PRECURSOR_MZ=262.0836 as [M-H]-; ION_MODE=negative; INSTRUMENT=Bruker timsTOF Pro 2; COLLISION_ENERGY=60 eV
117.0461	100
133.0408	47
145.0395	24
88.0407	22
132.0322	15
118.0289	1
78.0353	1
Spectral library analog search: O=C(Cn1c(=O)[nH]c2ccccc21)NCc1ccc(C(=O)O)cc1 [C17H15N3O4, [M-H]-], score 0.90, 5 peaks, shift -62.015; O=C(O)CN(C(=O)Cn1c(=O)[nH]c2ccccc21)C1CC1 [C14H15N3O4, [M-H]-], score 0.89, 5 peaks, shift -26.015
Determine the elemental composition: C12H13N3O4
Note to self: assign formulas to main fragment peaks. 145.0395 C8H5N2O-, 133.0408 C7H5N2O-, 117.0461 C7H5N2-, 88.0407 C3H6NO2-
Translate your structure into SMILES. CC(NC(=O)Cn1c(=O)[nH]c2ccccc21)C(=O)O
Known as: (2S)-2-[2-(2-oxo-2,3-dihydro-1H-1,3-benzodiazol-1-yl)acetamido]propanoic acid
